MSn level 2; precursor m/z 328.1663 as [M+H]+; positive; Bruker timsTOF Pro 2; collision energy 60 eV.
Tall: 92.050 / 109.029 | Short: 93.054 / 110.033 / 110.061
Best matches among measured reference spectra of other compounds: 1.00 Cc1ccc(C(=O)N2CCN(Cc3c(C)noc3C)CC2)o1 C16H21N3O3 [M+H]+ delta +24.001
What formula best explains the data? C18H21N3O3
Give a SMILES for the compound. Cc1cccc(C(=O)N2CCC(NC(=O)c3ccoc3C)CC2)n1
